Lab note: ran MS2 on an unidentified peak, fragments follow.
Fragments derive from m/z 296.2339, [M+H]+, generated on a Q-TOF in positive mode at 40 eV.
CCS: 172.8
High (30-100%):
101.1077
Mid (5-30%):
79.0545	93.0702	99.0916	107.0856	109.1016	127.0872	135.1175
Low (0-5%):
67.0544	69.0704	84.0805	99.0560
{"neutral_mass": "295.2260", "precursor_ion": "C16H30N3O2+", "fragments": "135.1175 C10H15+, 127.0872 C6H11N2O+, 109.1016 C8H13+, 107.0856 C8H11+, 101.1077 C5H13N2+, 99.0916 C5H11N2+, 93.0702 C7H9+, 79.0545 C6H7+", "formula": "C16H29N3O2", "rdbe": "4", "groups": "amide, urea", "smiles": "CC(CC(=O)N1CCCN(C(N)=O)CC1)C1CCCCC1"}
